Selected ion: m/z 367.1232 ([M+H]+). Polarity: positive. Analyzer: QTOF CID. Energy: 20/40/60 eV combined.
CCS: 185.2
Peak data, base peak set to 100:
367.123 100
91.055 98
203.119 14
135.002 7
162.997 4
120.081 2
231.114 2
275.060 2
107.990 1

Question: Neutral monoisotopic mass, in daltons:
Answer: 366.1150
Question: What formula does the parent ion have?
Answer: C19H19N4O2S+
Question: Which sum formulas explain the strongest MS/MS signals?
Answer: 203.119 C12H15N2O+, 135.002 C6H3N2S+, 91.055 C7H7+
Question: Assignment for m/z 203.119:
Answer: C12H15N2O+
Question: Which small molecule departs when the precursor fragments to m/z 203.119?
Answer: C7H4N2OS
Question: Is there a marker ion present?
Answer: 91.055 = benzyl/tropylium
Question: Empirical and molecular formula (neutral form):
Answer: C19H18N4O2S
Question: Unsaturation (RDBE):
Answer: 13
Question: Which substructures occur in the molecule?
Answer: amide; lactam; benzene ring; pyridine; thiazole
Question: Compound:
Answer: N-(1-benzyl-2-oxopyrrolidin-3-yl)-N-methyl-[1,3]thiazolo[5,4-b]pyridine-2-carboxamide
Question: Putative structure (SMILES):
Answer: CN(C(=O)c1nc2cccnc2s1)C1CCN(Cc2ccccc2)C1=O
